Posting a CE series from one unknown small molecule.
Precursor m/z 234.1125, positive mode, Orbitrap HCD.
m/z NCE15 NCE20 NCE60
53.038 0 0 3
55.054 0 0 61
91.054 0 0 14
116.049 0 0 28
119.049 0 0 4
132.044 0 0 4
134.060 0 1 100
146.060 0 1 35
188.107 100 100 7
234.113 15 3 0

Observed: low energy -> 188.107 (C12H14NO+) base peak; high energy -> 134.060 (C8H8NO+) base peak.
In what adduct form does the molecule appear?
[M+H]+
Key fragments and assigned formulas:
188.107 C12H14NO+, 146.060 C9H8NO+, 134.060 C8H8NO+, 116.049 C8H6N+, 91.054 C7H7+, 55.054 C4H7+
Formula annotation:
C13H15NO3
Which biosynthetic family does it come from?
Alkaloids; Pseudoalkaloids
Common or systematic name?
(2R)-3-methyl-2-(1-oxo-2,3-dihydro-1H-isoindol-2-yl)butanoic acid
Assigned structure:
CC(C)C(C(=O)O)N1Cc2ccccc2C1=O
What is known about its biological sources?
Hericium erinaceus
